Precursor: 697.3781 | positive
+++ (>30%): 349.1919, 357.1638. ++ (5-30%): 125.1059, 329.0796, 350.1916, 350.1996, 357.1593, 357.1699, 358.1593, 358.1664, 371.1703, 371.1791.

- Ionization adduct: [2M+H]+
- Predicted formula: C19H25FN2O3
- Structure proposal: CC1(C(=O)N2CCCC(OCc3ccccc3F)C2)CCC(=O)NC1
- Name: 5-[(3S)-3-[(2-fluorophenyl)methoxy]piperidine-1-carbonyl]-5-methylpiperidin-2-one
- Instrument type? Bruker timsTOF Pro 2
- Which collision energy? 40 eV
- Collision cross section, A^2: 252.0
